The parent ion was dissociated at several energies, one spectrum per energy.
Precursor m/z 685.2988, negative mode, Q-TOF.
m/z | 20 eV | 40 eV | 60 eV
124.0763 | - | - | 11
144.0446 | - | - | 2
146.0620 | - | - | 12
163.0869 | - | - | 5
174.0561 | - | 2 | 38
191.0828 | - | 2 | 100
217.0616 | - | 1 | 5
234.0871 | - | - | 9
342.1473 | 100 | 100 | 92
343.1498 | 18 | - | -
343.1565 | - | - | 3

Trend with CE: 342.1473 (C18H20N3O4-) dominant early, 191.0828 (C10H11N2O2-) dominant late.
Q: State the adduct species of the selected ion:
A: [2M-H]-
Q: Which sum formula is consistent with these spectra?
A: C18H21N3O4
Q: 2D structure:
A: c12cc(C(C)NC(=O)NC(C)c3ccc(C)o3)ccc1OCC(=O)N2
